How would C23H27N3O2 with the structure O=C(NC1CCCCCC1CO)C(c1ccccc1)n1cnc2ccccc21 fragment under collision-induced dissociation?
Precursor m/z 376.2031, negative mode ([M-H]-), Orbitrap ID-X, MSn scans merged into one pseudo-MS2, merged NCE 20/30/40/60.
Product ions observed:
strong (>30%): 129.046 207.093
medium (5-30%): 102.035 117.046 123.081 147.056 168.103 376.203
